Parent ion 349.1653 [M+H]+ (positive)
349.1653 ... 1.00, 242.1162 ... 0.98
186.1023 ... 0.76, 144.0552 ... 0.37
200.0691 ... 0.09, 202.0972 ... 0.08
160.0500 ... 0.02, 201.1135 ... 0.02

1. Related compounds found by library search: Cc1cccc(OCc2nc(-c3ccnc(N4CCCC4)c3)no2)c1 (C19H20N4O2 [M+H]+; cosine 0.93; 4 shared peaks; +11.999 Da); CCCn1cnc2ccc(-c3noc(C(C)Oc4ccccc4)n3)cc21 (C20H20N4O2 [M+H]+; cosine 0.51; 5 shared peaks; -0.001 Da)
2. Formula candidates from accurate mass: C20H20N4O2 (-1.7 ppm), C12H22ClFN8O (-2.6 ppm), C15H28F4S2 (+3.4 ppm), C14H26Cl2N6 (-4.5 ppm); 30 CHNOPSFCl formulas within 5 ppm
3. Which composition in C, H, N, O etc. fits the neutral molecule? C20H20N4O2
4. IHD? 13
5. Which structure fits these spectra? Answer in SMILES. n1oc(COc2cccc(C)c2)nc1-c1ccc2c(c1)ncn2CCC
6. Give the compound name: 5-{5-[(3-METHYLPHENOXY)METHYL]-1,2,4-OXADIAZOL-3-YL}-1-PROPYL-1H-1,3-BENZODIAZOLE
7. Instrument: Orbitrap ID-X
8. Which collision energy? stepped or merged NCE 20/45/60
